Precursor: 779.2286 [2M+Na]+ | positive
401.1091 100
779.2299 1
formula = C19H17F3N2O3
instrument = Bruker timsTOF Pro 2
collision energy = 20/40/60 eV combined
ccs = 262.8
